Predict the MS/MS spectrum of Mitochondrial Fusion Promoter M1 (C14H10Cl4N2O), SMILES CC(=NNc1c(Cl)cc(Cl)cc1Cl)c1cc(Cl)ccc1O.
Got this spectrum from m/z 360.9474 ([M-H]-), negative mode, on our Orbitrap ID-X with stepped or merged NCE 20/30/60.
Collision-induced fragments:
ProductMz|Height
151.990|1.00
193.933|0.42
288.993|0.09
324.970|0.53
360.946|0.24
